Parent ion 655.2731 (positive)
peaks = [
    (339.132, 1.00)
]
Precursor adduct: [2M+Na]+
Monoisotopic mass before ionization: 316.1423
Formula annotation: C17H20N2O4
Hydrogen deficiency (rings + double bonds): 9
MS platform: Bruker timsTOF Pro 2
Which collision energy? 40 eV
Collision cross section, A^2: 262.1
